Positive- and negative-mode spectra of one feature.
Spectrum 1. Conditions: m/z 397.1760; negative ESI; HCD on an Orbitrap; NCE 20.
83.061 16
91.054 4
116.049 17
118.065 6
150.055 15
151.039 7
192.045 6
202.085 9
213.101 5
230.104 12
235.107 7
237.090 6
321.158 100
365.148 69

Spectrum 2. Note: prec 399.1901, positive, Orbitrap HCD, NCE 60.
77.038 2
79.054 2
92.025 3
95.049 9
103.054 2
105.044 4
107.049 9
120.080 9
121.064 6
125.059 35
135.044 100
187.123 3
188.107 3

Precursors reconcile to 398.1833 from 397.1760 as [M-H]-, 398.1828 from 399.1901 as [M+H]+.
{"formula": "C22H26N2O5", "fragments": "from the [M+H]+ precursor, 135.044 C8H7O2+; 121.064 C8H9O+; 120.080 C8H10N+; 107.049 C7H7O+; 95.049 C6H7O+", "smiles": "N(CCCC(=O)NC(Cc1ccccc1)C(=O)OC)C(=O)c1cccc(OC)c1"}
